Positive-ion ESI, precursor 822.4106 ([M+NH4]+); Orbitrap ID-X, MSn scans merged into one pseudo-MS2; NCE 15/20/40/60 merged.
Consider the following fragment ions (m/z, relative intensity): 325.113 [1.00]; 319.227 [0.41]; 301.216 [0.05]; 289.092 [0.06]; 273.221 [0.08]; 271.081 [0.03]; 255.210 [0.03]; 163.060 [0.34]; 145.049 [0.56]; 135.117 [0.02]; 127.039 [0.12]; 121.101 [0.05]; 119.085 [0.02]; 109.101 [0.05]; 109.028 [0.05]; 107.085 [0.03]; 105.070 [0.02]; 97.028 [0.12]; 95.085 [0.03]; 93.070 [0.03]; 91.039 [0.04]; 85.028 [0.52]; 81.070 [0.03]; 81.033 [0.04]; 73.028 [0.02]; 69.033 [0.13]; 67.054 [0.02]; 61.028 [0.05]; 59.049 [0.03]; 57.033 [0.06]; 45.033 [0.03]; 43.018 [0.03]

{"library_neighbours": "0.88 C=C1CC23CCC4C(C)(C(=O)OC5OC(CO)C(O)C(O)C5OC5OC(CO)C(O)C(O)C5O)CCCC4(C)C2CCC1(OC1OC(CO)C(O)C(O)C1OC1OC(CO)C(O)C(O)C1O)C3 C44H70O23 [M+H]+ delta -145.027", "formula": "C38H60O18", "fragments": "325.113 C12H21O10+, 145.049 C6H9O4+, 85.028 C4H5O2+", "class": "Lipids and lipid-like molecules / Prenol lipids", "name": "Rebaudioside B", "smiles": "C12CCC3(OC4OC(CO)C(O)C(OC5OC(CO)C(O)C(O)C5O)C4OC4OC(CO)C(O)C(O)C4O)CC1(CCC1C(C)(C(=O)O)CCCC21C)CC3=C", "main_genus": "Stevia"}
